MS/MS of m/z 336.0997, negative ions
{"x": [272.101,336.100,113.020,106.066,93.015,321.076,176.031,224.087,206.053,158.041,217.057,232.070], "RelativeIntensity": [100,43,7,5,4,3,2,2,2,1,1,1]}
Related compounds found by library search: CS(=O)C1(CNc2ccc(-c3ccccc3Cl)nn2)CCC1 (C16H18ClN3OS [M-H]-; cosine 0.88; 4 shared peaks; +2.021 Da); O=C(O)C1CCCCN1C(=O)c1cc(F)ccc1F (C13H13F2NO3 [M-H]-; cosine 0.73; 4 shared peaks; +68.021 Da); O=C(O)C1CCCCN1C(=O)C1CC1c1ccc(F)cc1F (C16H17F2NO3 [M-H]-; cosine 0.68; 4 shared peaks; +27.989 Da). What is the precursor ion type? [M-H]-. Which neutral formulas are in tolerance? C12H21Cl2N5O2 (-0.8 ppm), C16H17F2N3OS (+2.8 ppm), C15H19ClF3NO2 (+4.0 ppm), C16H12FN7O (-5.2 ppm); 69 CHNOPSFCl formulas within 10 ppm. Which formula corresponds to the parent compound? C16H17F2N3OS. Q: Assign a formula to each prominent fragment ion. 321.076 C15H13F2N3OS-, 272.101 C15H12F2N3-, 113.020 C6H3F2-, 93.015 C6H2F-. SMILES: N(CC1(S(C)=O)CCC1)c1ccc(-c2c(F)cccc2F)nn1. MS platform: Bruker timsTOF Pro 2. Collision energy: stepped 20/40/60 eV. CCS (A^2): 182.0.
